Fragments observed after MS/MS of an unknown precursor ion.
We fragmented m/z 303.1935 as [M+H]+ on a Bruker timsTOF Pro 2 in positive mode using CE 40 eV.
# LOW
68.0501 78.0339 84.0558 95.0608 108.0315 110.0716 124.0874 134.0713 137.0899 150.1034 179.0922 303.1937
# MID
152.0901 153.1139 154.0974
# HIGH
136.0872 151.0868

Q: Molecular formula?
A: C15H22N6O
Q: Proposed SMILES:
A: Cc1nnc2n1CC(NC(=O)c1cc(CC(C)C)n[nH]1)CC2
